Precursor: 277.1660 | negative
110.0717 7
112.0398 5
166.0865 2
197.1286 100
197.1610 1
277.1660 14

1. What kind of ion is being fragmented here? [M-H]-
2. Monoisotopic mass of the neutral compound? 278.1743
3. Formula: C14H22N4O2
4. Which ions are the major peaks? 197.1286 C10H17N2O2-; 112.0398 C5H6NO2-; 110.0717 C5H8N3-
5. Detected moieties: amide, pyrazole
6. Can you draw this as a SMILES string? CN(Cc1ccn[nH]1)C(=O)CCC(=O)NC1CCCC1
7. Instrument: Orbitrap ID-X
8. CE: NCE 20%
